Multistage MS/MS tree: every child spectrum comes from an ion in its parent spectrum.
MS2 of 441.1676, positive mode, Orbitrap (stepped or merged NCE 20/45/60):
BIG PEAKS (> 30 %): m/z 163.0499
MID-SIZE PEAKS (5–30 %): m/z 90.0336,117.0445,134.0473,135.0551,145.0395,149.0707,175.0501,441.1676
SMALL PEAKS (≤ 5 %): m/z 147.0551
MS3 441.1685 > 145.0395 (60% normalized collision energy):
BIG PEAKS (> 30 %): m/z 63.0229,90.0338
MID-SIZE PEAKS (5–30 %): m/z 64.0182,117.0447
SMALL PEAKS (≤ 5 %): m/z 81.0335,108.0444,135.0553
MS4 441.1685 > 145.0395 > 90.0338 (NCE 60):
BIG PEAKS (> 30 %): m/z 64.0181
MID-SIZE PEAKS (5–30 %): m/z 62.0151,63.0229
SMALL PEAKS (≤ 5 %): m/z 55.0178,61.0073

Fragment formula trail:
C24H21N6O3+ -(C16H16N4O2)-> C8H5N2O+ -(C2HNO)-> C6H4N+
Ionization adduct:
[M+H]+
Which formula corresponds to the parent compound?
C24H20N6O3
What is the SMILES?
COc1ccn2c(C(=O)Nc3ccc(NC(=O)c4cc5ccccn5n4)cc3C)cnc2c1
